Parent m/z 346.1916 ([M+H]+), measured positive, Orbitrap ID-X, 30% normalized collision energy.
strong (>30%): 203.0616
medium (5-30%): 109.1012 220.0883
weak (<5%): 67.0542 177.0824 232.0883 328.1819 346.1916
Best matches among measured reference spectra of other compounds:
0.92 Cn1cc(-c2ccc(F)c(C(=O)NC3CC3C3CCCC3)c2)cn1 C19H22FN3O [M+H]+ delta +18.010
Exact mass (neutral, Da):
345.1853
Possible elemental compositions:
C14H27N5O3S (+2.5 ppm), C19H24FN3O2 (-2.7 ppm), C12H24FN9S (-4.7 ppm), C10H27N5O8 (-4.7 ppm); 20 CHNOPSFCl formulas within 5 ppm
Empirical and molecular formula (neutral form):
C19H24FN3O2
Give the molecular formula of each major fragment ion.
220.0883 C11H11FN3O+, 203.0616 C11H8FN2O+, 109.1012 C8H13+
SMILES:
Cn1cc(-c2ccc(F)c(C(=O)NCC3(C)CCCCC3O)c2)cn1
